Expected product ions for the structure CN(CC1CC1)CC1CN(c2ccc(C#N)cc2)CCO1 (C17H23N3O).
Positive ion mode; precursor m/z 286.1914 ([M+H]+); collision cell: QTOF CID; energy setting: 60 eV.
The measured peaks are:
strong (>30%): 102.034 129.045 131.061
medium (5-30%): 77.039 104.049 116.050 118.054 128.050 130.041 130.065 142.053 143.059 144.069 145.077 155.059 157.075
